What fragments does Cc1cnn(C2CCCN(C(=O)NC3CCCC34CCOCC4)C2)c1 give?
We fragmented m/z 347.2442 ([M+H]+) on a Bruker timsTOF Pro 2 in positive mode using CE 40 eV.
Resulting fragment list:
masses = [83.061, 84.082, 93.071, 95.061, 95.086, 110.061, 121.102, 139.112, 149.108, 166.135, 192.114];
heights = [5, 100, 3, 4, 16, 5, 3, 5, 4, 17, 98];
label = ["C4H7N2+", "C5H10N+", "C7H9+", "C5H7N2+", "C7H11+", "C6H8NO+", "C9H13+", "C9H15O+", "C9H13N2+", "C9H16N3+", "C10H14N3O+"]
CCS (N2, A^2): 184.2
